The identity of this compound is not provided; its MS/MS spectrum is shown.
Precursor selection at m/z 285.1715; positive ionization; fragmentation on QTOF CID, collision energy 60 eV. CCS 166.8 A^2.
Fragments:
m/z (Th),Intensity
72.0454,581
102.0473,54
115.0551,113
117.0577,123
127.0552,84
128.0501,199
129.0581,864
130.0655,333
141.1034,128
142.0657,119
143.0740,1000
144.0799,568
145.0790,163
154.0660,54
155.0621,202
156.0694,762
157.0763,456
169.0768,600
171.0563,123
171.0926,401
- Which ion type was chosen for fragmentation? [M+H]+
- State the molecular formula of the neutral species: C16H20N4O
- Structure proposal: CN(C)C(=O)N1CCN(c2ccnc3ccccc23)CC1
